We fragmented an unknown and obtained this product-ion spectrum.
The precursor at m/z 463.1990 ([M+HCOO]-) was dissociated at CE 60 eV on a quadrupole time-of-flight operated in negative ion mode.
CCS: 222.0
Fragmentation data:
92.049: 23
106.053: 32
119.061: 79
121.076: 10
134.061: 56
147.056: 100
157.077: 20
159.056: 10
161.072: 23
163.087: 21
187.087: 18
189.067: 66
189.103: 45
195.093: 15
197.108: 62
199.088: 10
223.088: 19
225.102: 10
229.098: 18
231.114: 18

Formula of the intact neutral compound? C24H26N4O3. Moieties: amide; benzene ring; pyrazole. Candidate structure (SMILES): CC(=O)Nc1cccc(CNC(=O)C2CCOC2c2ccnn2Cc2ccccc2)c1.
